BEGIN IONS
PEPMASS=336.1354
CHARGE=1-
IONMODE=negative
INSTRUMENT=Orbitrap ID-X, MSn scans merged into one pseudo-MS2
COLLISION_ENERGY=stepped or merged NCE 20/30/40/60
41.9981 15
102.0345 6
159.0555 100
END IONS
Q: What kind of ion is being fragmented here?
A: [M-H]-
Q: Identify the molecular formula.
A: C19H19N3O3
Q: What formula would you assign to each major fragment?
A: 41.9981 CNO-
Q: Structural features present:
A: amide; alcohol; benzene ring
Q: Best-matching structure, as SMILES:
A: O=C(Cc1n[nH]c(=O)c2ccccc12)NC(CO)Cc1ccccc1
